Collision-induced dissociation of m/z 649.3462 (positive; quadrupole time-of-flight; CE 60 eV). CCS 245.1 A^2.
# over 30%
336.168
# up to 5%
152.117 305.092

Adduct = [2M+Na]+
Neutral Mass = 313.1790
Precursor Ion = C36H46N6NaO4+
Fragments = 336.168 C18H23N3NaO2+
Formula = C18H23N3O2
Rdbe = 9
Groups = amide; methoxy; benzene ring; piperidine; pyrazole
Smiles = COc1ccc(C)cc1CC(=O)N1CCCCC1c1cn[nH]c1
Name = 2-(2-methoxy-5-methylphenyl)-1-[2-(1H-pyrazol-4-yl)piperidin-1-yl]ethan-1-one
